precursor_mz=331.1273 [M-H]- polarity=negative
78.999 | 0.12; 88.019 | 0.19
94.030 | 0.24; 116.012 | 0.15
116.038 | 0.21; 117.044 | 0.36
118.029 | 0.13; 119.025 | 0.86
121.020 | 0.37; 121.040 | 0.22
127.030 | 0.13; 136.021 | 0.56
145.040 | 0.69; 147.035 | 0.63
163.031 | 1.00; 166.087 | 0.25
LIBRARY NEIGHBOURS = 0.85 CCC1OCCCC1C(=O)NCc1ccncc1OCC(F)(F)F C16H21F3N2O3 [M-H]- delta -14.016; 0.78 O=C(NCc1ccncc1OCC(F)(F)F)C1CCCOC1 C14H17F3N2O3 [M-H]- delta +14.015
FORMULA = C15H19F3N2O3
GROUPS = amide, pyridine, trifluoromethyl
SMILES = CC1OCCCC1C(=O)NCc1ccncc1OCC(F)(F)F
INSTRUMENT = Bruker timsTOF Pro 2
COLLISION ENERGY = 60 eV
CCS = 170.3
